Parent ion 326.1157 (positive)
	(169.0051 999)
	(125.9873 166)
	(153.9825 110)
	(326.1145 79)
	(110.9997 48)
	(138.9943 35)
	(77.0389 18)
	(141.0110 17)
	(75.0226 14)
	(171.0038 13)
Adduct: [M+H]+
Formula: C16H20ClNO4
Precursor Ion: C16H21ClNO4+
Name: 2-chloro-N-[(1R,3R)-3-hydroxy-7-oxaspiro[3.5]nonan-1-yl]-6-methoxybenzamide
Smiles: c1cc(Cl)c(C(=O)NC2CC(O)C23CCOCC3)c(OC)c1
Instrument: Bruker timsTOF Pro 2
Collision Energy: stepped 20/40/60 eV
Ccs: 246.1
